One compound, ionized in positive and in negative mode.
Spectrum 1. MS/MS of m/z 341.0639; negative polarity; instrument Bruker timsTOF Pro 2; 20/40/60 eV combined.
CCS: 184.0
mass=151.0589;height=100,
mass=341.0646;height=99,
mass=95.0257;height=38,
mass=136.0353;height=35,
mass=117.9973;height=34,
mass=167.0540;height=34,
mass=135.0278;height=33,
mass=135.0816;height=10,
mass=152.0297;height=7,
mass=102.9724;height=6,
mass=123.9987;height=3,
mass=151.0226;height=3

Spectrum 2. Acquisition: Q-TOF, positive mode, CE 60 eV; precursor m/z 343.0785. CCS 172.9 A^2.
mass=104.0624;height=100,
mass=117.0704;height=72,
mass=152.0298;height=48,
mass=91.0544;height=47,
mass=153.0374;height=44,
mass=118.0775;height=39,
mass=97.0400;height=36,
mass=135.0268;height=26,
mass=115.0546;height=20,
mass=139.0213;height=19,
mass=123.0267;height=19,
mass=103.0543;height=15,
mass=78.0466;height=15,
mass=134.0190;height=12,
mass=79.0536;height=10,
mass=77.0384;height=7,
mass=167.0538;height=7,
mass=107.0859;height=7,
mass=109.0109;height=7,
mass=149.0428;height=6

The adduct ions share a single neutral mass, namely 342.0712 from 341.0639 as [M-H]-; 342.0712 from 343.0785 as [M+H]+.
Q: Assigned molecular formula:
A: C14H18N2O4S2
Q: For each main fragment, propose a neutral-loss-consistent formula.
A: from the [M+H]+ precursor, 153.0374 C8H9OS+; 152.0298 C8H8OS+; 117.0704 C9H9+; 104.0624 C8H8+; 91.0544 C7H7+
Q: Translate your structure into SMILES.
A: CC(C)c1ccc(S(=O)Cc2nc(CS(C)(=O)=O)no2)cc1
